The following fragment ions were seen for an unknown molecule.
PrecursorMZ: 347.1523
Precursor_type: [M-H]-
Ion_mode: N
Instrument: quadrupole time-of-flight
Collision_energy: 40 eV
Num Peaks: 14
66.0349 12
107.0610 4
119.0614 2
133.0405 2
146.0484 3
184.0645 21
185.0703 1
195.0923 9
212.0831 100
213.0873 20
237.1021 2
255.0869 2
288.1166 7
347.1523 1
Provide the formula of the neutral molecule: C20H20N4O2. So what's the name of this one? N-{3-[benzyl(carbamoylmethyl)amino]phenyl}-1H-pyrrole-2-carboxamide. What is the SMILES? NC(=O)CN(Cc1ccccc1)c1cccc(NC(=O)c2ccc[nH]2)c1.
